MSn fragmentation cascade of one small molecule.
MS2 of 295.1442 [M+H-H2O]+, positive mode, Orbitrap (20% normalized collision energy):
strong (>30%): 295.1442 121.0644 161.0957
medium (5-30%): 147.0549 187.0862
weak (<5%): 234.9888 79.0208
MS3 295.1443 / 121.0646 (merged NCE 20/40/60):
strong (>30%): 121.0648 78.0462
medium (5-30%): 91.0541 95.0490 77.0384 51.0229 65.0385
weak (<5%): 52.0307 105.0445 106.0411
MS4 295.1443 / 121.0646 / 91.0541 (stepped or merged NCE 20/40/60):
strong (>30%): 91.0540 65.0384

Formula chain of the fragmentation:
C18H19N2O2+, minus C10H10N2O gives C8H9O+, minus CH2O gives C7H7+
formula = C18H20N2O3
smiles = COc1ccc(CC(C)(O)CNc2nc3ccccc3o2)cc1
